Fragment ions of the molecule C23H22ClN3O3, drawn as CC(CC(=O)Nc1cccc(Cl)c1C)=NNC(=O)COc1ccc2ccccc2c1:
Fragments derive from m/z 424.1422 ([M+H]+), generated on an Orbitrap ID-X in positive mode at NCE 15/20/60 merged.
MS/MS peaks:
424.1437 7
283.1084 10
208.0527 5
185.0598 83
157.0647 34
155.0603 8
145.0647 6
142.0417 9
129.0696 34
111.0551 25
99.0550 100
83.0600 9
